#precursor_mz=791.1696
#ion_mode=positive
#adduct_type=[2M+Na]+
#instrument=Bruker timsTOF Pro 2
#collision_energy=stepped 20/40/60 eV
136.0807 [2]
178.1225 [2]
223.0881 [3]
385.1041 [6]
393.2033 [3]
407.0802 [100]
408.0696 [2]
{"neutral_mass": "384.0892", "formula": "C18H16N4O4S", "rdbe": "13", "groups": "carboxylic acid; aniline nitrogen; sulfonamide; benzene ring", "smiles": "O=C(O)c1cccc(S(=O)(=O)Nc2cccc(-c3nnc4n3CCC4)c2)c1"}
